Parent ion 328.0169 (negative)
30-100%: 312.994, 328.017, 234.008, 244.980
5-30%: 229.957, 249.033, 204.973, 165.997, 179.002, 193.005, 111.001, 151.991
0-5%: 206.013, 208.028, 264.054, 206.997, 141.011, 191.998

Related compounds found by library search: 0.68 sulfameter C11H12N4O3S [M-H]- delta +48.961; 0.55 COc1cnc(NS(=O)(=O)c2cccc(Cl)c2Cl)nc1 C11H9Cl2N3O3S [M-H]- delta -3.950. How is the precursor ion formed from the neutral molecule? [M-H]-. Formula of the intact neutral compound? C12H12ClN3O4S. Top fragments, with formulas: 312.994 C11H8ClN3O4S-, 249.033 C11H9N2O3S-, 204.973 C7H6ClO3S-. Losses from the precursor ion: CH3 (a methyl radical) to 312.994. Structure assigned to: 3-chloro-4-methoxy-N-(5-methoxypyrimidin-2-yl)benzene-1-sulfonamide. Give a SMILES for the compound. COc1cnc(NS(=O)(=O)c2ccc(OC)c(Cl)c2)nc1. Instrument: Bruker timsTOF Pro 2. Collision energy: stepped 20/40/60 eV. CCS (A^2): 173.5.
